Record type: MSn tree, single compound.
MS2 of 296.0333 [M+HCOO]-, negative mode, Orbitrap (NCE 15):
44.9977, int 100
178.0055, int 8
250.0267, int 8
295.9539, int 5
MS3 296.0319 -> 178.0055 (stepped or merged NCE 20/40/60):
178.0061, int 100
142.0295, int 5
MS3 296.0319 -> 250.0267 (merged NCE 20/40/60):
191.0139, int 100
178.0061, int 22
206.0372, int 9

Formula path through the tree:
C13H11ClNO5- -(C4H6O4)-> C9H5ClNO-
C13H11ClNO5- -(CH2O2)-> C12H9ClNO3-
1. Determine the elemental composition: C12H10ClNO3
2. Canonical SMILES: CCn1cc(C(=O)O)c(=O)c2cc(Cl)ccc21
